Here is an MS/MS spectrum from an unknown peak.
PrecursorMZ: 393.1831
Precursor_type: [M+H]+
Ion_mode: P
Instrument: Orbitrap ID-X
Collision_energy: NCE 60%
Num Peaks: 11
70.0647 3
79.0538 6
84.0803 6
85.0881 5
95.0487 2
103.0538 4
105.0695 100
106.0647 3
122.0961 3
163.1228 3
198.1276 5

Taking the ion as [M+H]+, the neutral mass is 393.1831 - 1.0073 = 392.1758 Da.
Of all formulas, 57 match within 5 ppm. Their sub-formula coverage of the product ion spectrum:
C21H21FN6O -0.7 ppm, 100%
C13H25FN8O3S +1.0 ppm, 100%
C20H25FN2O5 +2.7 ppm, 100%
C20H28N2O4S -2.9 ppm, 100%
C18H22F2N6O2 -3.6 ppm, 100%
Both C20H28N2O4S and C21H21FN6O annotate the same product ions, yet the formula is C20H28N2O4S (-2.9 ppm, RDBE 8).
Diagnostic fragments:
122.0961 C8H12N+, loss of C12H17NO4S
105.0695 C8H9+, loss of C12H20N2O4S
103.0538 C8H7+, loss of C12H22N2O4S
85.0881 C5H11N+, loss of C15H18NO4S
84.0803 C5H10N+, loss of C15H19NO4S; tetrahydropyridinium (piperidine type)
79.0538 C6H7+, loss of C14H22N2O4S
70.0647 C4H8N+, loss of C16H21NO4S; pyrrolinium (proline/pyrrolidine immonium)
The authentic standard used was 4',6'-dimethyl-8-(2-phenylethanesulfonyl)-8-azaspiro[bicyclo[3.2.1]octane-3,2'-morpholin]-5'-one, C20H28N2O4S, SMILES C1N(C)C(=O)C(C)OC12CC1CCC(C2)N1S(=O)(=O)CCc1ccccc1.
